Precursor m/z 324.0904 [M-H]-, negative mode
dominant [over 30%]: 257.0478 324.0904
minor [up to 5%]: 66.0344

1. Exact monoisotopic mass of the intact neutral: 325.0982
2. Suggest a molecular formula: C18H16ClN3O
3. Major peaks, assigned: 257.0478 C14H10ClN2O-; 66.0344 C4H4N-
4. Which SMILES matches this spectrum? O=C(Nc1ccc(Cl)nc1)C(Cc1ccccc1)n1cccc1
5. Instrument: Orbitrap ID-X
6. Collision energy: 20% (normalized)
